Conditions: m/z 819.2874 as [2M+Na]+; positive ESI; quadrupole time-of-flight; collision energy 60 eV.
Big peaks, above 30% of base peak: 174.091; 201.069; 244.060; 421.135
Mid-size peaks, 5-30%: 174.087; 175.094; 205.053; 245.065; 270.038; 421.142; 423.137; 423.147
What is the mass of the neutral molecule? 398.1510. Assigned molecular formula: C21H23ClN4O2. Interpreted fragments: 205.053 C11H10ClN2+. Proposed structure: COCc1ccccc1CNC(=O)NC(c1ccc(Cl)cc1)c1nccn1C.
